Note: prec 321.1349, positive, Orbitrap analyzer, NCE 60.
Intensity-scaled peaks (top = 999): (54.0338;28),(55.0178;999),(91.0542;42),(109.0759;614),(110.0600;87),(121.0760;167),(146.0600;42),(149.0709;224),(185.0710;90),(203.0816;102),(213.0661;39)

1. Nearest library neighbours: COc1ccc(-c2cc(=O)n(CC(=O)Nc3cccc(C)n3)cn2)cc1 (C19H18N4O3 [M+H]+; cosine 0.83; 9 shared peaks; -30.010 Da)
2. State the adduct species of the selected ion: [M+H]+
3. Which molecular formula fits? C18H16N4O2
4. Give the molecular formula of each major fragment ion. 213.0661 C12H9N2O2+, 185.0710 C11H9N2O+, 149.0709 C8H9N2O+, 121.0760 C7H9N2+, 109.0759 C6H9N2+
5. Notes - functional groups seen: amide; benzene ring; pyridine; pyrimidine
6. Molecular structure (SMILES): Cc1cccnc1NC(=O)Cn1cnc(-c2ccccc2)cc1=O
